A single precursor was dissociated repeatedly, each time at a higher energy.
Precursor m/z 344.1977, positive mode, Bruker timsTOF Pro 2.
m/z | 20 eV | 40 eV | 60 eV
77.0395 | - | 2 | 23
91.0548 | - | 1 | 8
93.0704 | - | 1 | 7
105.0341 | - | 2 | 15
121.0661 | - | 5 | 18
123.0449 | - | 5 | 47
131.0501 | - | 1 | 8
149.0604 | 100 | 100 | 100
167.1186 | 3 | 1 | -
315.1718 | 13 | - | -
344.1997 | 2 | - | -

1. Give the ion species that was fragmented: [M+H]+
2. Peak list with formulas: 315.1718 C18H23N2O3+; 149.0604 C9H9O2+; 123.0449 C7H7O2+; 121.0661 C8H9O+; 105.0341 C7H5O+; 77.0395 C6H5+
3. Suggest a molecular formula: C19H25N3O3
4. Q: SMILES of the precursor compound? CCn1nccc1C1OCCC1CNCc1ccc2c(c1)OCCO2
